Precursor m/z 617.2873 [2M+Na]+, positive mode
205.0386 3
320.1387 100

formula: C14H20FN3O3
smiles: COc1ccnc(CNC(=O)N2CCCOC(C)C2)c1F
instrument: Bruker timsTOF Pro 2
collision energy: 40 eV
ccs: 241.1
